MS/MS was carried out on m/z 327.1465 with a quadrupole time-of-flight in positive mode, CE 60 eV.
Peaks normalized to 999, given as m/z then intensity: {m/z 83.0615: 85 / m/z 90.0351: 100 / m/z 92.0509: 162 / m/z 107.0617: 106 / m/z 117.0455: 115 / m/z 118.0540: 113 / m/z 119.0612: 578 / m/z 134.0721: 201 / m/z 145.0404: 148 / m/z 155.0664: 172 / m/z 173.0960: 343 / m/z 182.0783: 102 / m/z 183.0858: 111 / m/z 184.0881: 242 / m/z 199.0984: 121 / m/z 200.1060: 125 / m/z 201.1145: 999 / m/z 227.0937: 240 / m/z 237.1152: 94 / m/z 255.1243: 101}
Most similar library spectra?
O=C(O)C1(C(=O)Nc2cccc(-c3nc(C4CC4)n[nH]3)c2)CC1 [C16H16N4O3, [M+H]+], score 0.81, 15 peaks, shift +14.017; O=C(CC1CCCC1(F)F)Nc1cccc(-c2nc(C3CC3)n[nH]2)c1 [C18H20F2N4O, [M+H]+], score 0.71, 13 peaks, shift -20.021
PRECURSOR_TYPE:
[M+H]+
Formula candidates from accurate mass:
C11H20F2N4O5 (-2.9 ppm), C17H18N4O3 (+4.1 ppm), C13H23FO8 (+4.7 ppm), C13H22F3N2O2P (+6.5 ppm), C12H16F2N8O (-7.0 ppm); 44 CHNOPSFCl formulas within 10 ppm
Which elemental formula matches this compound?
C17H18N4O3
Any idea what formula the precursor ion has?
C17H19N4O3+
What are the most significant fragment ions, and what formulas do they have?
227.0937 C12H11N4O+, 201.1145 C11H13N4+, 184.0881 C11H10N3+
Proposed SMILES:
O=C(O)C1(C(=O)Nc2cccc(-c3nc(C4CC4)n[nH]3)c2)CCC1
